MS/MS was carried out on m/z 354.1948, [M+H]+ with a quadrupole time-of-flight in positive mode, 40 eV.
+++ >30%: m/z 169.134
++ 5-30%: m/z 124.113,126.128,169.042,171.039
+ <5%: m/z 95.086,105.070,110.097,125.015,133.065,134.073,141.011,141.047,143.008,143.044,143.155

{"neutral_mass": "353.1870", "precursor_ion": "C18H29ClN3O2+", "formula": "C18H28ClN3O2", "smiles": "CCOc1cc(Cl)ccc1CNC(=O)NCC1CCCCN(C)C1"}
